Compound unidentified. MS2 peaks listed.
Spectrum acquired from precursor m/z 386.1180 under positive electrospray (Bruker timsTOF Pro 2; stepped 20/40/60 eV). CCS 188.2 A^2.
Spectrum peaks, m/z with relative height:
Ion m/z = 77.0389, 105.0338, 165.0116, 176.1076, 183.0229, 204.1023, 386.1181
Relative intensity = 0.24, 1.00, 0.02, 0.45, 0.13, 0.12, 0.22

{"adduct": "[M+H]+", "formula": "C19H19N3O4S", "groups": "ester, amide, benzene ring, thiazole, pyrimidine", "smiles": "CC(C)C(NC(=O)c1ccccc1)C(=O)OCc1cc(=O)n2ccsc2n1"}
